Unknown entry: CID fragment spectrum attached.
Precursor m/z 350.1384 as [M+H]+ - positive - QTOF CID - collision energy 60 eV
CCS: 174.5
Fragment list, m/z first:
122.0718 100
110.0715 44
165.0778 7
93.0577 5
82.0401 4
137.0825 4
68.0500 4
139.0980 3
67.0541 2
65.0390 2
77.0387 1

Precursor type [M+H]+; M(neutral) = 350.1384 - 1.0073 = 349.1311 Da.
10 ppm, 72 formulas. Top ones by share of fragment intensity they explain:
C11H17F2N7O4 +0.3 ppm, 100%
C21H19NO4 -0.8 ppm, 100%
C16H20ClN5O2 +1.6 ppm, 100%
C11H21Cl2N9 +4.1 ppm, 100%
C14H16F5N5 -4.2 ppm, 100%
Explained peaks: C16H20ClN5O2 ties C21H19NO4. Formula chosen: C16H20ClN5O2 (+1.6 ppm, RDBE 9).
Going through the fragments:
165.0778 C7H9N4O+, loss of C9H12ClNO
139.0980 C6H11N4+, loss of C10H10ClNO2
137.0825 C6H9N4+, loss of C10H12ClNO2
122.0718 C6H8N3+, loss of C10H13ClN2O2
110.0715 C5H8N3+, loss of C11H13ClN2O2
82.0401 C3H4N3+, loss of C13H17ClN2O2
68.0500 C4H6N+, loss of C12H15ClN4O2
Spectrum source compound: CC(CNC(=O)NCc1nnc2n1CCC2)Oc1cccc(Cl)c1, C16H20ClN5O2.
